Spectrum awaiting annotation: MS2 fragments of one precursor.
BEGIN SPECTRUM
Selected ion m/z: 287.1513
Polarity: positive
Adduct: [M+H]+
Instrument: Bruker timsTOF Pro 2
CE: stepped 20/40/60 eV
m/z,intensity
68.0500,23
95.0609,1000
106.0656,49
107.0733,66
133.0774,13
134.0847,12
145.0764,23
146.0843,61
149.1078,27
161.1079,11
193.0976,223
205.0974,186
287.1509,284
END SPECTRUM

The [M+H]+ assignment implies a neutral mass of 287.1513 - 1.0073 = 286.1440 Da.
Filtering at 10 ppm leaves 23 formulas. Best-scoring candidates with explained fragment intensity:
C12H19FN4O3 -0.3 ppm, 87%
C13H23N2O3P -2.1 ppm, 86%
C15H18N4O2 +3.7 ppm, 99%
C12H22N4O2S -8.1 ppm, 86%
Fragments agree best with C15H18N4O2, which has 9 rings plus double bonds and a +3.7 ppm error.
Peak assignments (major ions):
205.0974 C11H13N2O2+, loss of C4H6N2
193.0976 C10H13N2O2+, loss of C5H6N2
146.0843 C9H10N2+, loss of C6H9N2O2
107.0733 C7H9N+, loss of C8H10N3O2
106.0656 C7H8N+, loss of C8H11N3O2
95.0609 C5H7N2+, loss of C10H12N2O2
Fragment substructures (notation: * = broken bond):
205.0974 *CNc1cccc(N2CCOC2=O)c1C
193.0976 *Nc1cccc(N2CCOC2=O)c1C
107.0733 *Nc1cccc(*)c1C
106.0656 *Nc1cccc(*)c1C
Everything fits Cc1c[nH]nc1CNc1cccc(N2CCOC2=O)c1C, a C15H18N4O2 molecule.
